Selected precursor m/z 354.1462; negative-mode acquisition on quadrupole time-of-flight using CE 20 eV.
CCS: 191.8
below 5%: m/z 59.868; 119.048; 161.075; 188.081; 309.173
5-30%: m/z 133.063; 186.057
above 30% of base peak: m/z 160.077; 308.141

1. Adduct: [M+HCOO]-
2. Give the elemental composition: C18H19N3O2
3. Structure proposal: Cc1ccc(CNC(=O)NCc2oc3ccccc3c2C)cn1
4. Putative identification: 3-[(3-methyl-1-benzofuran-2-yl)methyl]-1-[(6-methylpyridin-3-yl)methyl]urea
